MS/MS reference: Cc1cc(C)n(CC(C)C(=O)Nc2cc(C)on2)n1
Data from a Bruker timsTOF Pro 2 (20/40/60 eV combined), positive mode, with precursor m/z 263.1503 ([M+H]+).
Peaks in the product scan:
69.033 = 12
82.065 = 3
84.044 = 3
97.076 = 10
109.076 = 10
111.056 = 7
122.060 = 3
124.076 = 5
125.072 = 3
149.071 = 3
165.103 = 100
167.082 = 35
263.150 = 5
Collision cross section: 159.5
